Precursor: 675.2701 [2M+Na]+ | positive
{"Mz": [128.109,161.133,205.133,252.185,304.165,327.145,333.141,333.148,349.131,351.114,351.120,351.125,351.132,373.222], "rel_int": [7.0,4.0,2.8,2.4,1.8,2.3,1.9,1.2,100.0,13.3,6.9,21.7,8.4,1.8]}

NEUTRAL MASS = 326.1397
FORMULA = C16H23ClN2O3
SMILES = COc1cc(Cl)c(C)cc1NC(=O)C(C)N1CCOC(C)C1
NAME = N-(4-chloro-2-methoxy-5-methylphenyl)-2-(2-methylmorpholin-4-yl)propanamide
INSTRUMENT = Bruker timsTOF Pro 2
COLLISION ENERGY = 40 eV
CCS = 260.7
